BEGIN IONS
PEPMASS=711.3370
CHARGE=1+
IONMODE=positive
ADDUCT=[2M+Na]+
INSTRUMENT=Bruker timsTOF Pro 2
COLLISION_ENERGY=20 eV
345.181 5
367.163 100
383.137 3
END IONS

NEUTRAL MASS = 344.1736
FORMULA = C19H24N2O4
FRAGMENTS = 367.163 C19H24N2NaO4+
RDBE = 9
